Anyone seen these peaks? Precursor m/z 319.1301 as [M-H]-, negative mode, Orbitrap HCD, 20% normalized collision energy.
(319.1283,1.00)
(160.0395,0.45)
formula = C16H20N2O5
smiles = COCCC(C)(O)CNC(=O)CN1C(=O)c2ccccc2C1=O
